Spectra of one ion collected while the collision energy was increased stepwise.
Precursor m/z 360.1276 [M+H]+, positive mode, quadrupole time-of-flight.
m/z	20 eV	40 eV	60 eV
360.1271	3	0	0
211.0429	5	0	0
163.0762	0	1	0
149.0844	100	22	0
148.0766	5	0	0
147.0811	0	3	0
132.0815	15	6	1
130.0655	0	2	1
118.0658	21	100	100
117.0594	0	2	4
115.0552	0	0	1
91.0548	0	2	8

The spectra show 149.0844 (C9H11NO+) as the strongest signal at low energy, with 118.0658 (C8H8N+) taking its place at high energy.
Q: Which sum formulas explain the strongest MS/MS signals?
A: 149.0844 C9H11NO+, 132.0815 C9H10N+, 118.0658 C8H8N+
Q: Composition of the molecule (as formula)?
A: C19H21NO4S
Q: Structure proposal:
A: CC1(C)Cc2cc(S(=O)(=O)N3CC(CO)c4ccccc43)ccc2O1
